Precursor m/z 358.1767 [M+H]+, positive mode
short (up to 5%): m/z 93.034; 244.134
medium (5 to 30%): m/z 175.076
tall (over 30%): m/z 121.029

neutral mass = 357.1689
candidate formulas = C19H23N3O4 (+1.6 ppm), C20H19N7 (-2.2 ppm), C16H30ClF2NOS (-2.9 ppm), C12H28FN5O2S2 (+7.2 ppm); 55 CHNOPSFCl formulas within 10 ppm
formula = C19H23N3O4
fragments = 244.134 C15H18NO2+, 175.076 C11H11O2+, 121.029 C7H5O2+, 93.034 C6H5O+
smiles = c1(OC2COCC2NC(=O)c2ccc(OC3CCC3)cc2)cnn(C)c1
name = 4-cyclobutoxy-N-[(3S,4S)-4-[(1-methyl-1H-pyrazol-4-yl)oxy]oxolan-3-yl]benzamide
instrument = Bruker timsTOF Pro 2
collision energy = 40 eV
ccs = 188.1
